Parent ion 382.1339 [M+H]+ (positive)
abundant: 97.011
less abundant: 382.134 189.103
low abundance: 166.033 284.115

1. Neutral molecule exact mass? 381.1259
2. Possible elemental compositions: C19H19N5O2S (+1.8 ppm), C15H27NO6S2 (-3.6 ppm), C12H20FN5O8 (-7.8 ppm); 118 CHNOPSFCl formulas within 10 ppm
3. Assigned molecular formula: C19H19N5O2S
4. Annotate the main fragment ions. 189.103 C11H13N2O+, 97.011 C5H5S+
5. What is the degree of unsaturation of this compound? 13
6. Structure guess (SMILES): CC(=O)Nc1cccc2c1CCN(C(=O)c1cn(Cc3cccs3)nn1)C2
7. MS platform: Bruker timsTOF Pro 2
8. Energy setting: stepped 20/40/60 eV
9. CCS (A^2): 190.0
